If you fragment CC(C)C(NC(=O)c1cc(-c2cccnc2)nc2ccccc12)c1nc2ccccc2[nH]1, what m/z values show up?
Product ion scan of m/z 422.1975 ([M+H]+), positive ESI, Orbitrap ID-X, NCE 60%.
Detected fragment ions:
Mass|INTENSITY [%]|label
250.097|7|C15H12N3O+
205.076|44|C14H9N2+
173.107|100|C11H13N2+
158.083|28|C10H10N2+
133.076|5|C8H9N2+
132.068|7|C8H8N2+
131.060|7|C8H7N2+
119.060|10|C7H7N2+
